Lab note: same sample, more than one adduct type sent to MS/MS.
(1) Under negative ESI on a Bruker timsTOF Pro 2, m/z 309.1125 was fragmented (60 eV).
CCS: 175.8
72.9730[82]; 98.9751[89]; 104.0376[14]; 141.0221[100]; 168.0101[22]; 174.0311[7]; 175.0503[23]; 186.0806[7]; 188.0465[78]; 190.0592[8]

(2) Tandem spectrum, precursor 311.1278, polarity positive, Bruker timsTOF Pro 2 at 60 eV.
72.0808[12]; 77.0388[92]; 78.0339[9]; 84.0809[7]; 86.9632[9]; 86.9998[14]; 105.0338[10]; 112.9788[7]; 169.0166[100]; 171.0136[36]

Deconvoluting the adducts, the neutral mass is 310.1198 from 309.1125 as [M-H]-, 310.1205 from 311.1278 as [M+H]+.
- Which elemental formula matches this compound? C14H19ClN4O2
- Can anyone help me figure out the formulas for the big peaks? from the [M+H]+ precursor, 169.0166 C7H6ClN2O+, 84.0809 C5H10N+, 78.0339 C5H4N+, 72.0808 C4H10N+
- Write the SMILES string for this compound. CCN1CCCN(C(=O)c2[nH]nc(C3CC3)c2Cl)CC1=O
